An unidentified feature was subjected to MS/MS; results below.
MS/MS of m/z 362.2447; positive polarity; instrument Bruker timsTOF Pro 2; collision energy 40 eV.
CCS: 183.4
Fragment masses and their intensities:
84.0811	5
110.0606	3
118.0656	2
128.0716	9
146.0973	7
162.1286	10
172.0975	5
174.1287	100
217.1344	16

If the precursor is [M+H]+, then M = 362.2447 - 1.0073 = 361.2374 Da.
21 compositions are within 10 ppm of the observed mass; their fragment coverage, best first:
C20H31N3O3 +2.4 ppm, 100%
C16H27N9O +9.9 ppm, 91%
C25H31NO -8.7 ppm, 81%
C18H28FN7 -4.4 ppm, 78%
C10H29F2N9O3 +3.5 ppm, 17%
Peak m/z 128.0716 is consistent with C6H10NO2+, a subformula of C20H31N3O3 but not of C16H27N9O.
The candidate C20H31N3O3 wins on explained fragment intensity; error +2.4 ppm, RDBE 7.
Subformula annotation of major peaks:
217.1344 C13H17N2O+, loss of C7H15NO2
174.1287 C12H16N+, loss of C8H16N2O3
172.0975 C8H14NO3+, loss of C12H18N2
162.1286 C11H16N+, loss of C9H16N2O3
146.0973 C10H12N+, loss of C10H20N2O3
128.0716 C6H10NO2+, loss of C14H22N2O
84.0811 C5H10N+, loss of C15H22N2O3; tetrahydropyridinium (piperidine type)
Candidate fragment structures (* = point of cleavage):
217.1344 *C(=O)NCc1ccccc1N1CCCCC1
174.1287 *Cc1ccccc1N1CCCCC1
172.0975 *C(=O)N1CCCC(OCCO)C1
162.1286 *c1ccccc1N1CCCCC1
Verdict: O=C(NCc1ccccc1N1CCCCC1)N1CCCC(OCCO)C1 (formula C20H31N3O3).
